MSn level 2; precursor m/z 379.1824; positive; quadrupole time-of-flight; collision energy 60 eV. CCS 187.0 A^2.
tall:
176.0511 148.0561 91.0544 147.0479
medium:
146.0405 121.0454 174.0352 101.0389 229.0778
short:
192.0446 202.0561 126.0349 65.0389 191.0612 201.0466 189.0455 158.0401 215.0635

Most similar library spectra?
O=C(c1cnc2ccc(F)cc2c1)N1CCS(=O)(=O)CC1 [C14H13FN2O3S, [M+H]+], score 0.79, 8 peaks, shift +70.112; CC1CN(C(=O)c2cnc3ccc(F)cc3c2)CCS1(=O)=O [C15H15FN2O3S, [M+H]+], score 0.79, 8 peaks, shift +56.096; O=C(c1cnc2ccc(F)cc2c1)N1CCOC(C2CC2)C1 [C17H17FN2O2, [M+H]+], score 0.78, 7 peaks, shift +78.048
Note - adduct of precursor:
[M+H]+
Candidate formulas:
C23H23FN2O2 (+2.0 ppm), C15H27F5N2OS (-3.4 ppm), C11H29F2N6O2PS (-7.2 ppm); 80 CHNOPSFCl formulas within 10 ppm
Chemical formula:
C23H23FN2O2
Which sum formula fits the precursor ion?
C23H24FN2O2+
What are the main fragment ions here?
176.0511 C10H7FNO+; 148.0561 C9H7FN+; 91.0544 C7H7+
Putative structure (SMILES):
O=C(c1ccc(F)c2ccncc12)N(Cc1ccccc1)C(CO)C1CCC1
